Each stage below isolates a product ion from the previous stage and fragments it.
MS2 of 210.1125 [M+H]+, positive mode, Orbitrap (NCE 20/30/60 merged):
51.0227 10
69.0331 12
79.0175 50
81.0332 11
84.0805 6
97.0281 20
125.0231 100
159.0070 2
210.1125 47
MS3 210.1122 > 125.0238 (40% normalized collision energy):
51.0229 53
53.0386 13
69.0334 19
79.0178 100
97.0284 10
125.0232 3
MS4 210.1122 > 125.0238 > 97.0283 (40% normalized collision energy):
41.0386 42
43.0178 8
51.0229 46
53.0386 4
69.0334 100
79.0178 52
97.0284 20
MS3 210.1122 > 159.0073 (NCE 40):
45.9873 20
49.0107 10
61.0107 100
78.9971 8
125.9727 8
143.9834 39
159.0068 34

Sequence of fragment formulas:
C11H16NO3+ -(C5H11N)-> C6H5O3+ -(CO)-> C5H5O2+
C11H16NO3+ -(C2H13N)-> C9H3O3+
1. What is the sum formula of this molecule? C11H15NO3
2. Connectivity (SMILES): O=C(O)c1ccc(CN2CCCCC2)o1
